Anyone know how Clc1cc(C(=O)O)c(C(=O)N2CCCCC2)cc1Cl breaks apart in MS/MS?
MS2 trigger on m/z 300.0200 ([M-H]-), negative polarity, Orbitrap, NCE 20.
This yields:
strong (>30%): 256.029 220.052 300.019
medium (5-30%): 144.961 226.019
